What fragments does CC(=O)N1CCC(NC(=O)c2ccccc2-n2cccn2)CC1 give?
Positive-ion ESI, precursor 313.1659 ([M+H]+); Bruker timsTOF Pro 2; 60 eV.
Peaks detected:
89.039 38
102.035 18
116.050 77
130.029 21
144.045 28
145.041 29
153.045 13
171.056 100
Collision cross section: 164.1
